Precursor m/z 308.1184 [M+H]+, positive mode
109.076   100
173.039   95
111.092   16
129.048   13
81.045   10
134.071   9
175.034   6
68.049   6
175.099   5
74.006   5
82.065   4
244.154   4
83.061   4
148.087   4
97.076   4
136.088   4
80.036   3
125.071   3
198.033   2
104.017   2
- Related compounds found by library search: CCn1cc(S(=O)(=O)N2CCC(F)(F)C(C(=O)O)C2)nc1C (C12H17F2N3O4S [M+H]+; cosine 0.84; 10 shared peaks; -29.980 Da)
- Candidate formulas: C11H11F2N9 (+1.9 ppm), C13H17N5O2S (+2.7 ppm), C12H22ClN3O2S (-3.3 ppm), C9H17N5O7 (-5.5 ppm), C7H17ClF3N7O (-7.8 ppm); 41 CHNOPSFCl formulas within 10 ppm
- Molecular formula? C13H17N5O2S
- Suggested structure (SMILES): CCn1cc(S(=O)(=O)Nc2nccc(C3CC3)n2)nc1C
- Name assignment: N-(4-cyclopropylpyrimidin-2-yl)-1-ethyl-2-methyl-1H-imidazole-4-sulfonamide
- Which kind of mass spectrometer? Bruker timsTOF Pro 2
- CE: 40 eV
- Collision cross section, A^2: 171.6
